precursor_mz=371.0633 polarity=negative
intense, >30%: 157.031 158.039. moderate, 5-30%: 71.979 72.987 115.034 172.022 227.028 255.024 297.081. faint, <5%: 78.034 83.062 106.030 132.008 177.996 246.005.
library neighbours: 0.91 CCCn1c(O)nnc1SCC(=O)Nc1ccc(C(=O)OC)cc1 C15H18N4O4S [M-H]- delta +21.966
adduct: [M-H]-
neutral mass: 372.0704
formula: C14H14F2N4O4S
fragments: 246.005 C9H6F2NO3S-; 172.022 C7H4F2NO2-; 158.039 C5H8N3OS-; 132.008 C7H2NO2-
smiles: C1(F)(F)Oc2ccc(NC(=O)CSc3nnc(O)n3CCC)cc2O1
instrument: Bruker timsTOF Pro 2
collision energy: 40 eV
ccs: 183.0
